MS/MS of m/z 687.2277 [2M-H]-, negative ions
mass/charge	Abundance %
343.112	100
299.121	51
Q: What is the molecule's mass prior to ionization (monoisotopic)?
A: 344.1172
Q: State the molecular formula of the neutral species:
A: C18H17FN2O4
Q: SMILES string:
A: O=C(NC1(c2cccc(F)c2)CCOCC1)c1ccnc(C(=O)O)c1
Q: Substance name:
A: 4-{[4-(3-fluorophenyl)oxan-4-yl]carbamoyl}pyridine-2-carboxylic acid
Q: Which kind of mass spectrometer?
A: Bruker timsTOF Pro 2
Q: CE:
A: 20/40/60 eV combined
Q: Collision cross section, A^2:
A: 249.9
